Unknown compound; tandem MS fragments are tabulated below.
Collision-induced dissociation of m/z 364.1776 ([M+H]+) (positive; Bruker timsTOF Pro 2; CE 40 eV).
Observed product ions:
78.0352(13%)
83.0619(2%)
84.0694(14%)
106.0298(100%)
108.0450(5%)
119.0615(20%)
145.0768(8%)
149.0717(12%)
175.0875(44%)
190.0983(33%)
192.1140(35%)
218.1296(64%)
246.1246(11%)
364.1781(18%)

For [M+H]+ the neutral molecule weighs 364.1776 - 1.0073 = 363.1703.
Accurate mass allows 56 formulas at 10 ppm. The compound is C20H21N5O2 (+2.2 ppm, 13 rings plus double bonds).
Main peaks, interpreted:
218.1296 C12H16N3O+, loss of C8H6N2O
192.1140 C10H14N3O+, loss of C10H8N2O
190.0983 C10H12N3O+, loss of C10H10N2O
175.0875 C10H11N2O+, loss of C10H11N3O
119.0615 C7H7N2+, loss of C13H15N3O2
106.0298 C6H4NO+, loss of C14H18N4O
84.0694 C4H8N2+, loss of C16H14N3O2
Cleaved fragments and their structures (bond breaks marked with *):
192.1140 *N1CCN(C(=O)c2cccnc2)CC1
190.0983 *N1CCN(C(=O)c2cccnc2)CC1
175.0875 *C(=O)C(C)n1cnc2ccccc21
119.0615 *n1cnc2ccccc21
Formula C20H21N5O2 - structure CC(C(=O)N1CCN(C(=O)c2cccnc2)CC1)n1cnc2ccccc21.
